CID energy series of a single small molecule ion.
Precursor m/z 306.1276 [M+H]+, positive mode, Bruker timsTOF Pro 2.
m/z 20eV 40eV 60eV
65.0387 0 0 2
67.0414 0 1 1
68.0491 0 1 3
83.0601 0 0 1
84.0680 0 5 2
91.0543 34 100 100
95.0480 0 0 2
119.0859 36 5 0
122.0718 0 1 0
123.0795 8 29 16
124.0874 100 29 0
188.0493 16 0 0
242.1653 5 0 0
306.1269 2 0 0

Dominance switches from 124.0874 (C6H10N3+) to 91.0543 (C7H7+) across the collision energy range.
Assign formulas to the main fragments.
124.0874 C6H10N3+, 119.0859 C9H11+, 91.0543 C7H7+
Which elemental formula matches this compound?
C15H19N3O2S
Propose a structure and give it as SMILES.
CCC(c1ccccc1)S(=O)(=O)Cc1nc(C2CC2)n[nH]1
